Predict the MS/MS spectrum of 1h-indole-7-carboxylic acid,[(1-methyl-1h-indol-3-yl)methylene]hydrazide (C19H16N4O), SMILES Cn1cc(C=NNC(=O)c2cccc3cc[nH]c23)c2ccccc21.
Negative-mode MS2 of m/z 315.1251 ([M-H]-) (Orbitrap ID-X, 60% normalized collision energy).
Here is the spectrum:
41.998 47 CNO-
90.035 11
91.042 9
114.034 26 C8H4N-
115.042 63 C8H5N-
116.050 20 C8H6N-
118.029 14
141.045 100 C9H5N2-
159.056 26 C9H7N2O-
172.087 30 C10H10N3-
